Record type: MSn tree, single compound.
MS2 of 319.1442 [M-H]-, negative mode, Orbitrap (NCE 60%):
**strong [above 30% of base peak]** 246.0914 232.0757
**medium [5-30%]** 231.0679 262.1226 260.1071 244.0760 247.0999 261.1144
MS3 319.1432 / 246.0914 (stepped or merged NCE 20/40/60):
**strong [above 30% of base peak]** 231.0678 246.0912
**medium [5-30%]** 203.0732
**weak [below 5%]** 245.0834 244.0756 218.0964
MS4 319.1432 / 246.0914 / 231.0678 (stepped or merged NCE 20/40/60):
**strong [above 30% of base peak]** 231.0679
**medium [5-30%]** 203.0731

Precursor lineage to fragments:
C20H19N2O2-, minus C3H7NO gives C17H12NO-, minus CH3 gives C16H9NO-
formula: C20H20N2O2
smiles: c1(OC)cccc(-c2[nH]c3ccccc3c2C2CCC(=O)N2C)c1
